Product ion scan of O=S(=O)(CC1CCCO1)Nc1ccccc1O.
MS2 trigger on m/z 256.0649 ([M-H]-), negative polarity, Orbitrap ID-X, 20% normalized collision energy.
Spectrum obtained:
149.0274 [1000] [C5H9O3S-] 256.0653 [233] [C11H14NO4S-] 63.9621 [74] [O2S-] 64.9698 [63] [HO2S-] 108.0452 [26] [C6H6NO-]
